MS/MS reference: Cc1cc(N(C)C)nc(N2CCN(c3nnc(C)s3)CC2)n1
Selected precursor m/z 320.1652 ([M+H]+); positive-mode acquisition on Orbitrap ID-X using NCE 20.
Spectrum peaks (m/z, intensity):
144.0813 8
177.0920 17
179.1291 13 C9H15N4+
205.1449 3 C11H17N4+
264.1279 2
320.1651 100 C14H22N7S+
